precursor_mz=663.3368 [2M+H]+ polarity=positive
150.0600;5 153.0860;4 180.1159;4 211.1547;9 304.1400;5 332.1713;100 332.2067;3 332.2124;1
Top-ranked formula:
C16H21N5O3
Fragmentation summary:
332.1713 C16H22N5O3+, 304.1400 C14H18N5O3+
Translate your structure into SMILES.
CCOc1ncccc1C(=O)N(C)CC1OCCC1c1ncn[nH]1
Instrument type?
Bruker timsTOF Pro 2
CE:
40 eV
